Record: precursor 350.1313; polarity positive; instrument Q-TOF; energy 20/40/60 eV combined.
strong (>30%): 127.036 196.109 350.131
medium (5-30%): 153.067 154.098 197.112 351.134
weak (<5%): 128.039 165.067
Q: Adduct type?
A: [M+H]+
Q: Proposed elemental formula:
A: C17H17F2N3O3
Q: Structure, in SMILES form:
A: Cc1nnc(C23COCC2CN(C(=O)Cc2cccc(F)c2F)C3)o1
